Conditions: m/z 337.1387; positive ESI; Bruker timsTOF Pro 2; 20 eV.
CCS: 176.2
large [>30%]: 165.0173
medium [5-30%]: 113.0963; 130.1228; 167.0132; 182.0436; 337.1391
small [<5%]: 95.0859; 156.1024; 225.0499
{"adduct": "[M+H]+", "candidate_formulas": "C18H25O2PS (+0.4 ppm), C11H20F4N2O5 (+1.8 ppm), C17H21FN2O2S (+1.9 ppm), C8H20F3N6O3P (+8.2 ppm); 65 CHNOPSFCl formulas within 10 ppm", "formula": "C17H21FN2O2S", "smiles": "CC(NC(=O)NCc1cc2cc(F)ccc2s1)C1CCOCC1"}
